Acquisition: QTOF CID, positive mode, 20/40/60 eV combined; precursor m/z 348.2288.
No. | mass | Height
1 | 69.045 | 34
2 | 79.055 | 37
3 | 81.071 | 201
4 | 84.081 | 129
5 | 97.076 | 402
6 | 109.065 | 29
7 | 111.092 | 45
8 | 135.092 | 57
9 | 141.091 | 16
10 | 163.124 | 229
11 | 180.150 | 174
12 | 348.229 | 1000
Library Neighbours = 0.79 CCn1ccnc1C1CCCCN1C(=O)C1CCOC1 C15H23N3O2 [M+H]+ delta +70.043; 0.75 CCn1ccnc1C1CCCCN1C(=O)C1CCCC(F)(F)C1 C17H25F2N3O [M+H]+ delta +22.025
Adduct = [M+H]+
Neutral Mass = 347.2209
Candidate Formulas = C19H29N3O3 (+1.8 ppm), C17H31F2N3S (+2.4 ppm), C16H30F5NO (-9.3 ppm); 20 CHNOPSFCl formulas within 10 ppm
Formula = C19H29N3O3
Precursor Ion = C19H30N3O3+
Fragments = 180.150 C10H18N3+; 163.124 C10H15N2+; 135.092 C8H11N2+; 111.092 C6H11N2+; 97.076 C5H9N2+; 84.081 C5H10N+; 81.071 C6H9+; 79.055 C6H7+
Smiles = CCn1ccnc1C1CCCCN1C(=O)C1CCC(C(=O)OC)CC1
